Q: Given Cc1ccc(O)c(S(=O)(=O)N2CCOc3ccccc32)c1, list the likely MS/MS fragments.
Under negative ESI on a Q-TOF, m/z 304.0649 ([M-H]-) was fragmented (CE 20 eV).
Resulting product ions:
106.0422 43 <C7H6O->; 107.0499 51 <C7H7O->; 122.0370 375; 170.0043 195 <C7H6O3S->; 171.0120 1000 <C7H7O3S->; 304.0646 522 <C15H14NO4S->
